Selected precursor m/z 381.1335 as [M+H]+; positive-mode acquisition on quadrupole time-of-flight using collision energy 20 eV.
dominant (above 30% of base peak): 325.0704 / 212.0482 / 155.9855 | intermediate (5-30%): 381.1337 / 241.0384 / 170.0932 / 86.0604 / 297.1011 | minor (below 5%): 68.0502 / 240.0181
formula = C17H21ClN4O4
smiles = C(C)(C)COc1ncc(C(=O)N2CC(O)CC2c2nnc(C)o2)cc1Cl
